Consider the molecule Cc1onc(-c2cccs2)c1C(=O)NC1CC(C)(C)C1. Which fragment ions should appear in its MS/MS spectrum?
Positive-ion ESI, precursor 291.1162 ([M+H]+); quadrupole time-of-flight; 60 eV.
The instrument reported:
68.980 4
78.034 29
94.995 19
122.006 100 C6H4NS+
150.001 18 C7H4NOS+
